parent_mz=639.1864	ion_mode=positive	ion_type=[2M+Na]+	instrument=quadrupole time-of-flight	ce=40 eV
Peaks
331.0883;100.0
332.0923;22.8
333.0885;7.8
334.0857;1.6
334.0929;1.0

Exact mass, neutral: 308.0983. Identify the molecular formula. C18H16N2OS. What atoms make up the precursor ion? C36H32N4NaO2S2+. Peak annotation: 331.0883 C18H16N2NaOS+.
